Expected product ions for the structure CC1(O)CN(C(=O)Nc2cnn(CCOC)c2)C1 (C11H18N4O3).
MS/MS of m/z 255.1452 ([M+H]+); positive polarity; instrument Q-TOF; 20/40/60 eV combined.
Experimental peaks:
# big peaks (>30%)
136.051	168.077	255.146
# mid-size peaks (5-30%)
70.065	81.045	88.076	109.040
# small peaks (<5%)
93.045	108.056	110.035
Ion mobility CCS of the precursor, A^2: 164.0
